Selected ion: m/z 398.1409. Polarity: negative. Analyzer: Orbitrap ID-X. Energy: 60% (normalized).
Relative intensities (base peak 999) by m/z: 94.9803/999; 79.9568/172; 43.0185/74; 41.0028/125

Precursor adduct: [M+Cl]-. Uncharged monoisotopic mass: 363.1714. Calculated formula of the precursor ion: C19H26Cl2N3O2-. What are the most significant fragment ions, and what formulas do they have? 43.0185 C2H3O-, 41.0028 C2HO-. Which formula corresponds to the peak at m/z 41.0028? C2HO-. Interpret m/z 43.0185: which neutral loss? C17H23Cl2N3O. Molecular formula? C19H26ClN3O2. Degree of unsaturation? 8. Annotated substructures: alcohol, urea, benzene ring, indole, aryl chloride. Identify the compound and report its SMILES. Cn1cc(CCNC(=O)NC2CCC(CO)CC2)c2ccc(Cl)cc21.
